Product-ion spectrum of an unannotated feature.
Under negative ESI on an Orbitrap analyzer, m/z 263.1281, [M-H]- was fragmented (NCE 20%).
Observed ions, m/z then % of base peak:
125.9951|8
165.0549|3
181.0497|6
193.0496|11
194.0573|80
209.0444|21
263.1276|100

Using [M-H]-, the arithmetic 263.1281 + 1.0073 gives 264.1354 Da for M.
How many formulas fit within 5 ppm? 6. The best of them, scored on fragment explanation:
C13H22F2OS -2.1 ppm, 84%
C8H17FN6O3 +2.9 ppm, 2%
C15H20O4 -3.0 ppm, 84%
Parsimony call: C15H20O4 (-3.0 ppm, RDBE 6) beats C13H22F2OS, which covers the fragments equally but needs more heteroatom kinds.
Product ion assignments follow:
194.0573 C10H10O4-, loss of C5H9
193.0496 C10H9O4-, loss of C5H10
181.0497 C9H9O4-, loss of C6H10
125.9951 C5H2O4-, loss of C10H17
Predicted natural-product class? Terpenoids / Meroterpenoids
The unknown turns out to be hulupinic acid; its formula is C15H20O4 and its SMILES is CC(C)=CCC1(CC=C(C)C)C(=O)C(O)=C(O)C1=O.
Exact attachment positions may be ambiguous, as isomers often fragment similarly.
